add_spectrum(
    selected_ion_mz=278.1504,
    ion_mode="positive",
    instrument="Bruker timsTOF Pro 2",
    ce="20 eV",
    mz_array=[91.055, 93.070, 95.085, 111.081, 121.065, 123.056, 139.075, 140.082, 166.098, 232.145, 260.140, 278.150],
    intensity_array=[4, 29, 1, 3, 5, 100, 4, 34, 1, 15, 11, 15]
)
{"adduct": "[M+H]+", "formula": "C14H19N3O3", "smiles": "Cc1cn(C)nc1C(=O)NC1CC2CC(C(=O)O)CC21"}
